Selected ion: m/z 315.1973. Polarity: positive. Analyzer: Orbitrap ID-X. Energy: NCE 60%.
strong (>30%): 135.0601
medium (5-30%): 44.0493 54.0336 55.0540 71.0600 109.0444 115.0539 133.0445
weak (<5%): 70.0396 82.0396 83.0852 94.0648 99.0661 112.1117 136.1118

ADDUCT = [M+H]+
FORMULA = C18H23FN4
DIAGNOSTIC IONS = 109.0444 = fluorobenzyl
SMILES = Fc1cccc2c1CCC2n1cc(CNC2CCCCC2)nn1
